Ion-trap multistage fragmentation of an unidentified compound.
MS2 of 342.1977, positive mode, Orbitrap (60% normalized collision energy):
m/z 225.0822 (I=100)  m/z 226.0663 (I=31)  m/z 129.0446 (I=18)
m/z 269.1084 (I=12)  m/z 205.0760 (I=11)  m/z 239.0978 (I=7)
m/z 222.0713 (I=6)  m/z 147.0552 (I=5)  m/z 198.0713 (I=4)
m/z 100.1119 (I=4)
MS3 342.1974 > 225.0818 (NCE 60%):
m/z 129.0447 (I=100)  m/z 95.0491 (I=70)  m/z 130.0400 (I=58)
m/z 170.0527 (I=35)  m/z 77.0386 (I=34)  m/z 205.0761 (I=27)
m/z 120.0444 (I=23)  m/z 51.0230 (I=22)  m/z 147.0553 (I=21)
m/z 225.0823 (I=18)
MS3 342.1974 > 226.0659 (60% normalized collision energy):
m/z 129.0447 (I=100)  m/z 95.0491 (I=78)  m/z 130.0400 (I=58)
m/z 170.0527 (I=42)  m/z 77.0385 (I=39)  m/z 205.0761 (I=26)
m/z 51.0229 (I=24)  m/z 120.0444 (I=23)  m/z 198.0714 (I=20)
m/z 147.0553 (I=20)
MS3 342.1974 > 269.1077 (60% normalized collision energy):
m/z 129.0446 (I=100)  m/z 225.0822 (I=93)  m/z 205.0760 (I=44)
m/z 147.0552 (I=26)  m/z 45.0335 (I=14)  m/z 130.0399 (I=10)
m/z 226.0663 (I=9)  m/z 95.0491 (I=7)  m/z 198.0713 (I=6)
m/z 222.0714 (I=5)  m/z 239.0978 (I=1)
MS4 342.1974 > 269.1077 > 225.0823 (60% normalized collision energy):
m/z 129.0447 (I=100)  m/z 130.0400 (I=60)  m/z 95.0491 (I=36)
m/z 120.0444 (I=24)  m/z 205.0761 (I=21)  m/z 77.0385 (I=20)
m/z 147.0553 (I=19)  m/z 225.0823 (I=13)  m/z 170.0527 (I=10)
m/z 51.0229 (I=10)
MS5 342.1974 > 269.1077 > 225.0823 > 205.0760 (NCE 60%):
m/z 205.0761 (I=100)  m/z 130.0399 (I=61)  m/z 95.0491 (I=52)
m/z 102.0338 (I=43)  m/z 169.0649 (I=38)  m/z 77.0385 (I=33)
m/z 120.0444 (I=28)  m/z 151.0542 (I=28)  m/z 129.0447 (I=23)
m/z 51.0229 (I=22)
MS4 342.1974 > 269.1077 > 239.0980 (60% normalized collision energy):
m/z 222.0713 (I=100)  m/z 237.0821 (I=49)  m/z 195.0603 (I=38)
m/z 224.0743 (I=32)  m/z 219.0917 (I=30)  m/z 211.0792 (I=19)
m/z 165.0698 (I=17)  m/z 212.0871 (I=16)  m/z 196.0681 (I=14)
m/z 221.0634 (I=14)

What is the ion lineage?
C20H25FN3O+ -(C6H15NO)-> C14H10FN2+
C20H25FN3O+ -(C6H16N2)-> C14H9FNO+
Precursor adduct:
[M+H]+
Elemental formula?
C20H24FN3O
Candidate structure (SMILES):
CCN(CC)CCN1C(=O)c2ccccc2NC1c1cccc(F)c1
